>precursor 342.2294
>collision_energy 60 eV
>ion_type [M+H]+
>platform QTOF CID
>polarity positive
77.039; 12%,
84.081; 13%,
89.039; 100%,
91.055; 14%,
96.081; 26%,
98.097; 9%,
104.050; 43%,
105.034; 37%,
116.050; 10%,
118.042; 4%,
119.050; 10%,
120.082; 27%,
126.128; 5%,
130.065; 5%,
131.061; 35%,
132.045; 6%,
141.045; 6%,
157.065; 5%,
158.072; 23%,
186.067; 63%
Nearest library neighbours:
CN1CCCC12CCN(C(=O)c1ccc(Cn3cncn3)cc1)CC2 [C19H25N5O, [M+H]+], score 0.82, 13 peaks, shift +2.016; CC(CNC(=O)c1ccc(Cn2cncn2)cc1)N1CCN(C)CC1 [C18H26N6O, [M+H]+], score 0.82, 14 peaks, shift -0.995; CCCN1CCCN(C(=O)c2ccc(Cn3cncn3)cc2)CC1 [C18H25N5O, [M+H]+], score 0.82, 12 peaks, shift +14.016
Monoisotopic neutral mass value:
341.2216
Possible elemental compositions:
C19H27N5O (+1.7 ppm), C11H31N7O3S (+3.6 ppm), C13H29F2N5O3 (-5.0 ppm), C16H31N5OS (-8.2 ppm); 18 CHNOPSFCl formulas within 10 ppm
Give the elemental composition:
C19H27N5O
Determine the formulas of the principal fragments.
186.067 C10H8N3O+, 104.050 C7H6N+, 89.039 C7H5+
Loss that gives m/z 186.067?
C9H20N2
Elucidated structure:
CC(C)N1CCCC(CNC(=O)c2ccc(Cn3cncn3)cc2)C1
